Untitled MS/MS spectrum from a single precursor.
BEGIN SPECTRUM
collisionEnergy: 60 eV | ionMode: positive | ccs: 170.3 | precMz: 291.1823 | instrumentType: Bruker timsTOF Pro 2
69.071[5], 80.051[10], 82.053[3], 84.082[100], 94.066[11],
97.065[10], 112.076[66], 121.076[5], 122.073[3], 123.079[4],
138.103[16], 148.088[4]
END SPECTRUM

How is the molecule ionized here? [M+H]+. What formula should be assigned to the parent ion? C15H23N4O2+. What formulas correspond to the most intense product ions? 138.103 C7H12N3+; 112.076 C6H10NO+; 97.065 C6H9O+; 94.066 C6H8N+; 84.082 C5H10N+. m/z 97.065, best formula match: C6H9O+. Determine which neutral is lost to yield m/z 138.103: C8H11NO2. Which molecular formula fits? C15H22N4O2. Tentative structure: CC(=O)N1CCCC(C(=O)Nc2cc(C3CC3)n(C)n2)C1.
